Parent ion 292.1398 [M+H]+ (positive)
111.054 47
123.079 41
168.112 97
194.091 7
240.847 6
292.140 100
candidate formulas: C11H19F2N5S (-1.4 ppm), C13H17N5O3 (-2.1 ppm), C13H22FNO3S (+7.1 ppm), C12H22ClN3O3 (-8.4 ppm); 17 CHNOPSFCl formulas within 10 ppm
formula: C13H17N5O3
smiles: C(=O)(NCc1ccon1)N1CCOC(c2ccnn2C)C1
instrument: Bruker timsTOF Pro 2
collision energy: 20 eV
ccs: 160.9
